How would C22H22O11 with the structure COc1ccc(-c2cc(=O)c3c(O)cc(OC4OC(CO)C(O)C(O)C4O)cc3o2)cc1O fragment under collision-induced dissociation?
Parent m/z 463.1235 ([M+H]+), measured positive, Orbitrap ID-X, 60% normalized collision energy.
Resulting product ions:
{"data": [[258.0522, 0.11, "C14H10O5+"], [286.0473, 0.97, "C15H10O6+"], [301.0709, 1.00, "C16H13O6+"]]}
